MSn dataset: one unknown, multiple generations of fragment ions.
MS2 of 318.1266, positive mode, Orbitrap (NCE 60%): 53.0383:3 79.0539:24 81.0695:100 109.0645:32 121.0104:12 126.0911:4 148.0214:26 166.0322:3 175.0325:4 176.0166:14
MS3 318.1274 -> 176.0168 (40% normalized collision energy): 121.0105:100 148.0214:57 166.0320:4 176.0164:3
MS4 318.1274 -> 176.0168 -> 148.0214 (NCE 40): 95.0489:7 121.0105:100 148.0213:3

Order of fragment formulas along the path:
C16H20N3O2S+ -(C7H14N2O)-> C9H6NOS+ -(CO)-> C8H6NS+
{"adduct": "[M+H]+", "formula": "C16H19N3O2S", "smiles": "NC(=O)C1CCCCC1NC(=O)Cc1nsc2ccccc12"}
